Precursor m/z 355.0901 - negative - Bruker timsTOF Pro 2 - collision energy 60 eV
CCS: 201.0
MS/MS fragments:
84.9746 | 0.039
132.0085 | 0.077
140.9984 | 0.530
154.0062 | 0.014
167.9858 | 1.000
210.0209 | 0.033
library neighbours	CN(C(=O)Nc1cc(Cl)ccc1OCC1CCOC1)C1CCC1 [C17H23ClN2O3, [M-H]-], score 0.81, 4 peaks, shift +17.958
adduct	[M-H]-
neutral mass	356.0961
formula	C16H21ClN2O3S
precursor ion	C16H20ClN2O3S-
fragments	167.9858 C7H3ClNO2-, 132.0085 C7H2NO2-, 84.9746 C3HOS-
name	3-acetyl-N-[3-chloro-4-(2-methylpropoxy)phenyl]-1,3-thiazolidine-4-carboxamide
smiles	CC(=O)N1CSCC1C(=O)Nc1ccc(OCC(C)C)c(Cl)c1
